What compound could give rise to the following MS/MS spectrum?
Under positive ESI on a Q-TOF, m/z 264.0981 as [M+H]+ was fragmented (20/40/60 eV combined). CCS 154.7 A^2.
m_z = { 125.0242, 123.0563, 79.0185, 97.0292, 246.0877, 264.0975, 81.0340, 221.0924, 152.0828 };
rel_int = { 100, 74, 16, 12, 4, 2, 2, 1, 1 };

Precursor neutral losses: H2O (water) to 246.0877
Which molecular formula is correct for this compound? C12H13N3O4
What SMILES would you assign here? Cc1cc(C(=O)NCc2ccc(C(=O)O)o2)nn1C
